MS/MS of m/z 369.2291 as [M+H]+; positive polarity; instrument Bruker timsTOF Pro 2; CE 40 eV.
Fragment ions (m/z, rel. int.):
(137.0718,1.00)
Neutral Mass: 368.2212
Candidate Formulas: C18H37FO2S2 (-0.2 ppm), C21H28N4O2 (+1.6 ppm), C18H29F5N2 (-8.9 ppm), C11H32N10S2 (-9.4 ppm); 41 CHNOPSFCl formulas within 10 ppm
Formula: C21H28N4O2
Fragments: 137.0718 C7H9N2O+
Groups: amide; benzene ring; piperidine; pyrazole
Smiles: Cc1ccc(N(CC(=O)N2CCCCC2)C(=O)c2c(C)nn(C)c2C)cc1
